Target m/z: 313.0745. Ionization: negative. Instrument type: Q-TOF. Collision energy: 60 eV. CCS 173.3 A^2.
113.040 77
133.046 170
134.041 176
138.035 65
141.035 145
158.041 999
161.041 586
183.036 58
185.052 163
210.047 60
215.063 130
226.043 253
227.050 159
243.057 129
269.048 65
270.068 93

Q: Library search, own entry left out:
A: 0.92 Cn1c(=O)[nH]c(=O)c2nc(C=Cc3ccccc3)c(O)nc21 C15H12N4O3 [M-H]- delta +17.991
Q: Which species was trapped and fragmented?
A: [M-H]-
Q: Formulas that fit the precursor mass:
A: C16H15N2O3P (-0.8 ppm), C15H11FN4O3 (+0.8 ppm), C11H19FO7S (-5.7 ppm), C15H14N4O2S (-6.3 ppm); 64 CHNOPSFCl formulas within 10 ppm
Q: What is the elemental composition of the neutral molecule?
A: C15H11FN4O3
Q: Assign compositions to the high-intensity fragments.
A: 269.048 C13H6FN4O2-
Q: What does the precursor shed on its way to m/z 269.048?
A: C2H4O
Q: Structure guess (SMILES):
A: Cn1c(=O)[nH]c(=O)c2nc(C=Cc3ccc(F)cc3)c(O)nc21
